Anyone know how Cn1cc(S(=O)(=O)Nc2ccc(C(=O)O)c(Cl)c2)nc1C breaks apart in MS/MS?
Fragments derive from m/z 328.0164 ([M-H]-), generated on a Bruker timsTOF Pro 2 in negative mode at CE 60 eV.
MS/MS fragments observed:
88.0190 (100), 89.0270 (76), 125.0042 (26), 159.0235 (22), 168.0559 (21), 95.0621 (17), 95.0246 (12), 119.0490 (9), 115.0301 (7), 141.0460 (6), 169.0654 (6), 128.0043 (5), 151.0078 (4), 95.0313 (3), 106.0413 (3)
